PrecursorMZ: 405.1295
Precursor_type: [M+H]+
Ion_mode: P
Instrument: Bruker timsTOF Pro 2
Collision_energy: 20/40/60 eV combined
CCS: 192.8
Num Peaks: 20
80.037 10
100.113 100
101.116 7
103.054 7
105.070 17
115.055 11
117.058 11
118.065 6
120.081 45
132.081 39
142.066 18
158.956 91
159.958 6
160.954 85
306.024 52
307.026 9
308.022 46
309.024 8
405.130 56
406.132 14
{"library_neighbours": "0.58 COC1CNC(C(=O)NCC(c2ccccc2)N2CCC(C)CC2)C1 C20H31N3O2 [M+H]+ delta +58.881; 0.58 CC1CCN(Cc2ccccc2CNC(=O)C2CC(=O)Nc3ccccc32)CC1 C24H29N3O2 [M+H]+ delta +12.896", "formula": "C19H25BrN4O", "fragments": "306.024 C13H13BrN3O+, 158.956 C4H4BrN2+, 132.081 C9H10N+, 120.081 C8H10N+, 100.113 C6H14N+", "rdbe": "9", "groups": "amide; tertiary amine; benzene ring; piperidine; pyrazole; aryl bromide", "smiles": "CC1CCN(C(CNC(=O)Cn2cc(Br)cn2)c2ccccc2)CC1", "name": "2-(4-bromo-1H-pyrazol-1-yl)-N-[2-(4-methylpiperidin-1-yl)-2-phenylethyl]acetamide"}
